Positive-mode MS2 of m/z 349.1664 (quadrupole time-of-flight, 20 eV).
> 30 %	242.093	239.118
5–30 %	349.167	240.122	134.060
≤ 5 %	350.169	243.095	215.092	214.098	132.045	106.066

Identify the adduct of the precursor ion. [M+H]+
Provide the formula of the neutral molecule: C20H20N4O2
Connectivity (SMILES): CN(C(=O)c1cccc(NCc2noc(C3CC3)n2)c1)c1ccccc1
